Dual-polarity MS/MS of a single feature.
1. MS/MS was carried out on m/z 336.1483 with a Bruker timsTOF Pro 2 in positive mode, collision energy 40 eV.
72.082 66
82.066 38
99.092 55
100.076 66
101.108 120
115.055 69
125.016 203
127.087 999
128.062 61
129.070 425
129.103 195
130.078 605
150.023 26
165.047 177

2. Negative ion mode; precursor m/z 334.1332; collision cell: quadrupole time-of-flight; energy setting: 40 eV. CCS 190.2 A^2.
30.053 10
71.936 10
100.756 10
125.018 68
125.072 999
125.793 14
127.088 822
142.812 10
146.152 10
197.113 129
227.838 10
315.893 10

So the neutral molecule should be 335.1410 from 336.1483 as [M+H]+; 335.1405 from 334.1332 as [M-H]-.
formula	C17H22ClN3O2
fragments	from the [M-H]- precursor, 127.088 C6H11N2O-, 125.072 C6H9N2O-, 125.018 C7H6Cl-
smiles	CCN1CCN(C(=O)NC2CC(c3ccc(Cl)cc3)C2)CC1=O
